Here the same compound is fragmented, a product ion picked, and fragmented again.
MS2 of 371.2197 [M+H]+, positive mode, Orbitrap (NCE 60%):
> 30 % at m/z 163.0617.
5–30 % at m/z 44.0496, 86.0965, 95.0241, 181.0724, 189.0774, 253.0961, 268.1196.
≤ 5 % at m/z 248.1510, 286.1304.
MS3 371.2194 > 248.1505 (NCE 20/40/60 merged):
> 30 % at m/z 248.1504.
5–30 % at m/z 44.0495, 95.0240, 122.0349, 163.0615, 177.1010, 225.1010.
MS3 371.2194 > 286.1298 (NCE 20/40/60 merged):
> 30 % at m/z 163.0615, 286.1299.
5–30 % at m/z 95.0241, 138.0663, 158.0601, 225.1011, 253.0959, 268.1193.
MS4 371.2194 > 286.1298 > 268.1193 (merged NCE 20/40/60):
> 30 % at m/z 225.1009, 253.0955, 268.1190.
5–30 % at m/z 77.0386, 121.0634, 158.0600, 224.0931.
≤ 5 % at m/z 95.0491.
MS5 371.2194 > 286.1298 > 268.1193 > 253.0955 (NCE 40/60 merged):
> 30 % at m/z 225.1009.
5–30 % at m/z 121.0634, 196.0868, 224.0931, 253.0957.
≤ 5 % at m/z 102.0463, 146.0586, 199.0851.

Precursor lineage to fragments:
C19H27N6O2+ -(C7H9NO)-> C12H18N5O+
C19H27N6O2+ -(C5H11N)-> C14H16N5O2+ -(H2O)-> C14H14N5O+ -(CH3)-> C13H11N5O+
Neutral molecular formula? C19H26N6O2. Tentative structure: COc1ccc(NC(=O)c2cnc(N3CCN(C(C)C)CC3)nc2N)cc1. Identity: 4-amino-N-(4-methoxyphenyl)-2-[4-(propan-2-yl)piperazin-1-yl]pyrimidine-5-carboxamide.
